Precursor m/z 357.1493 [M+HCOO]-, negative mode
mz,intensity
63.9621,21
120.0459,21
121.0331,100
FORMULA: C15H24N2O3S
PRECURSOR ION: C16H25N2O5S-
SMILES: C(N)(=O)C(CC)Nc1ccc(CS(=O)(=O)C(C)(C)C)cc1
INSTRUMENT: Bruker timsTOF Pro 2
COLLISION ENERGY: 60 eV
CCS: 187.8
